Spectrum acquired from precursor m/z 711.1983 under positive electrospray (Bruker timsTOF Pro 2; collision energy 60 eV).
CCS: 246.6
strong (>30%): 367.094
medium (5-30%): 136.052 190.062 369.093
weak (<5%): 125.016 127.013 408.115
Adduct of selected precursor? [2M+Na]+
Neutral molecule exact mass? 344.1040
What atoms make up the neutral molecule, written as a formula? C17H17ClN4O2
Q: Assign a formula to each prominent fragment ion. 190.062 C9H8N3O2+; 125.016 C7H6Cl+
Connectivity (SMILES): C(CC(=O)N(C)Cc1ccc(Cl)cc1)n1nc2ccccn2c1=O
